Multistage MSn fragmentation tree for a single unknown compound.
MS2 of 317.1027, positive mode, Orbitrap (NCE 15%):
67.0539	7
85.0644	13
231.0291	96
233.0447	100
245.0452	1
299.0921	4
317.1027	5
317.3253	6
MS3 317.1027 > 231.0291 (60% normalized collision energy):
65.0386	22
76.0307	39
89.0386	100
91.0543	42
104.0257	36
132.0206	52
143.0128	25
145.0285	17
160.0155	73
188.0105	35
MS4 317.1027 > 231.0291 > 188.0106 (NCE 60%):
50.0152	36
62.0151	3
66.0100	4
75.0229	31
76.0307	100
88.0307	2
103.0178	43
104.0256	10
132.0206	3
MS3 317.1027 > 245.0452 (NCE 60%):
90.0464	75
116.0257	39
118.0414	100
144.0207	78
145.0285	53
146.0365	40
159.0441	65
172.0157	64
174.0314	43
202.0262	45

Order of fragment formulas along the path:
C17H17O6+ -(C5H10O)-> C12H7O5+ -(C2H3O)-> C10H4O4+
C17H17O6+ -(C4H8O)-> C13H9O5+
1. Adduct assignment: [M+H]+
2. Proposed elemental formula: C17H16O6
3. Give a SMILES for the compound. COc1c2ccoc2c(OCC2OC2(C)C)c2oc(=O)ccc12
4. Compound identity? Byakangelicol
5. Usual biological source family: Apiaceae
